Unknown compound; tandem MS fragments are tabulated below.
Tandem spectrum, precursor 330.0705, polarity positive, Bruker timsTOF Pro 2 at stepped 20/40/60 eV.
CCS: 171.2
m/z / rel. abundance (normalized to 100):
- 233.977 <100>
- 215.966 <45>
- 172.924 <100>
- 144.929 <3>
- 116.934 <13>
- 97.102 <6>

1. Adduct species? [M+H]+
2. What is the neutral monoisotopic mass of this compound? 329.0627
3. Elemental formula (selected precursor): C14H21BrNO3+
4. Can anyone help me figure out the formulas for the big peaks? 233.977 C7H9BrNO3+; 215.966 C7H7BrNO2+; 172.924 C5H2BrO2+; 116.934 C3H2Br+; 97.102 C7H13+
5. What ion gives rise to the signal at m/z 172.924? C5H2BrO2+
6. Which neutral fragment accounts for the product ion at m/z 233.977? C7H12
7. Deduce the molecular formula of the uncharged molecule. C14H20BrNO3
8. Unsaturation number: 5
9. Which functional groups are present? amide, furan, aryl bromide
10. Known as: 5-bromo-N-{2-[(2-methylcyclohexyl)oxy]ethyl}furan-2-carboxamide
11. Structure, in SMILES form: c1(C(=O)NCCOC2CCCCC2C)ccc(Br)o1
